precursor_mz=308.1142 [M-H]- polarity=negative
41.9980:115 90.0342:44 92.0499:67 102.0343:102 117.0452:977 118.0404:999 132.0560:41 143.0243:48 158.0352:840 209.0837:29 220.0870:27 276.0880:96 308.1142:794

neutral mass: 309.1226
formula: C16H15N5O2
precursor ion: C16H14N5O2-
fragments: 158.0352 C8H4N3O-, 118.0404 C6H4N3-, 117.0452 C7H5N2-, 102.0343 C7H4N-, 41.9980 CNO-
rdbe: 12
smiles: c1(OC)ccccc1C=NNC(=O)Cn1nc2ccccc2n1
name: 2-(2H-benzotriazol-2-yl)-N'-[(E)-(2-methoxyphenyl)methylidene]acetohydrazide
instrument: Orbitrap ID-X
collision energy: merged NCE 20/30/60
